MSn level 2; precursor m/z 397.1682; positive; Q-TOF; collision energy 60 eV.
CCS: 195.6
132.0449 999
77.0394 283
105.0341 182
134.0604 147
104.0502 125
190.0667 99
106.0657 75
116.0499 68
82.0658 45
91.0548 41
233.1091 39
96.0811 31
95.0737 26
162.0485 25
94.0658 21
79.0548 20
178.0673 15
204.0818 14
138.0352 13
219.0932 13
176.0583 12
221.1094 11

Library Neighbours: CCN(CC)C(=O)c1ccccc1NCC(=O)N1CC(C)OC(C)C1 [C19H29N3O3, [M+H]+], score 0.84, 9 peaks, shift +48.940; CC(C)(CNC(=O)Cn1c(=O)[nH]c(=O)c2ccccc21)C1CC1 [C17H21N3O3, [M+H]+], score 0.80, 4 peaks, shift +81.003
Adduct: [M+H]+
Neutral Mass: 396.1598
Candidate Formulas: C10H26F2N6O6S (+1.7 ppm), C21H21FN4O3 (+2.9 ppm), C21H30ClO3P (-3.0 ppm), C16H28O11 (-5.6 ppm); 119 CHNOPSFCl formulas within 10 ppm
Formula: C21H21FN4O3
Fragments: 190.0667 C11H9FNO+; 134.0604 C8H8NO+; 132.0449 C8H6NO+; 116.0499 C8H6N+; 82.0658 C5H8N+
Smiles: NC(=O)c1ccccc1NCC(=O)N1CCC(c2noc3cc(F)ccc23)CC1
